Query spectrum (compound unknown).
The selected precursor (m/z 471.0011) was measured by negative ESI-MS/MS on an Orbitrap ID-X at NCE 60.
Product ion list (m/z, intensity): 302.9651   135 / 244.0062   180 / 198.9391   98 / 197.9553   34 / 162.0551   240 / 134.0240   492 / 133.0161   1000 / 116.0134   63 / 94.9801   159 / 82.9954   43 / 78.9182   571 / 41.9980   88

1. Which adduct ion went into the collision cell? [M-H]-
2. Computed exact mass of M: 472.0092
3. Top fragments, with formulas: 244.0062 C12H6NO3S-, 162.0551 C9H8NO2-, 78.9182 Br-
4. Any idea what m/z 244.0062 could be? C12H6NO3S-
5. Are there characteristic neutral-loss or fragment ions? 78.9182 = bromide, 41.9980 = cyanate
6. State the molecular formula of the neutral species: C21H17BrN2O4S
7. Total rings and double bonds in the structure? 14
8. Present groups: ester, amide, benzene ring, thiophene, aryl bromide
9. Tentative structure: CCOc1cc(C=NNC(=O)c2ccc(Br)cc2)ccc1OC(=O)c1cccs1
